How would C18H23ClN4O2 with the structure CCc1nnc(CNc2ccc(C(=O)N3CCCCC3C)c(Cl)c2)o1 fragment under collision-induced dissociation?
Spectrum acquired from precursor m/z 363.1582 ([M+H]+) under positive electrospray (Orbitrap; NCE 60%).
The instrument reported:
# STRONG (30-100%)
166.0053 [C8H5ClNO+]
# MEDIUM (5-30%)
55.0541 [C4H7+] / 98.0963 [C6H12N+] / 99.0551 [C4H7N2O+] / 140.0261 [C7H7ClN+] / 160.0757 [C10H10NO+] / 183.0318 [C8H8ClN2O+] / 265.1101 [C14H18ClN2O+]
# WEAK (0-5%)
83.0853 [C6H11+] / 138.0104 [C7H5ClN+] / 139.0183 / 142.0651 / 154.0053 [C7H5ClNO+] / 168.0212 [C8H7ClNO+] / 179.9846 / 209.0112
